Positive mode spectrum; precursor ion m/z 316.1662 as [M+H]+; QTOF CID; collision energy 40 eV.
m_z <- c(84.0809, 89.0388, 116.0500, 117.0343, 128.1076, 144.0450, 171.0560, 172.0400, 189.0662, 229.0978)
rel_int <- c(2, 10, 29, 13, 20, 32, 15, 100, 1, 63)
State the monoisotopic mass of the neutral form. 315.1583
Any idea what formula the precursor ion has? C17H22N3O3+
Assignment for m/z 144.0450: C9H6NO+
Neutral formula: C17H21N3O3
Anyone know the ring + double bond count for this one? 9
Proposed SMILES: CC(CN1CCOCC1)NC(=O)c1ocnc1-c1ccccc1
